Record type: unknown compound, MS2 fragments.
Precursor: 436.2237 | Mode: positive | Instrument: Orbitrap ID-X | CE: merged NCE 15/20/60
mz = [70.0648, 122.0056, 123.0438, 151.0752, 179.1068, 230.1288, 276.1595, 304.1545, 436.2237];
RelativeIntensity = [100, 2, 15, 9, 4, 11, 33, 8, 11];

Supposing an [M+H]+ ion, M works out to 436.2237 - 1.0073 = 435.2164 Da.
Candidates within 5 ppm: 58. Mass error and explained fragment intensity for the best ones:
C18H29N9O2S -0.2 ppm, 100%
C22H30FN3O5 -1.2 ppm, 99%
C15H33ClF3N7S +1.3 ppm, 99%
C25H29N3O4 +1.4 ppm, 99%
C20H30ClN7O2 +3.4 ppm, 99%
Coverage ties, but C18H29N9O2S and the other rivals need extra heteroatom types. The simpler C25H29N3O4 is right (+1.4 ppm; RDBE 13).
Sub-formulas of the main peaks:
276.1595 C16H22NO3+, loss of C9H8N2O
230.1288 C13H16N3O+, loss of C12H14O3
179.1068 C11H15O2+, loss of C14H15N3O2
151.0752 C9H11O2+, loss of C16H19N3O2
70.0648 C4H8N+, loss of C21H22N2O4; pyrrolinium (proline/pyrrolidine immonium)
Structural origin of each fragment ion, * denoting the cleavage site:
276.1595 *C1CCCN1C(=O)Cc1ccc(OCC)c(OCC)c1
230.1288 *N1CCCC1c1nc(-c2ccccc2C)no1
179.1068 *Cc1ccc(OCC)c(OCC)c1
70.0648 *C1CCCN1*
Solution: 2-(3,4-DIETHOXYPHENYL)-1-{2-[3-(2-METHYLPHENYL)-1,2,4-OXADIAZOL-5-YL]PYRROLIDIN-1-YL}ETHAN-1-ONE (C25H29N3O4), SMILES CCOc1ccc(CC(=O)N2CCCC2c2nc(-c3ccccc3C)no2)cc1OCC.
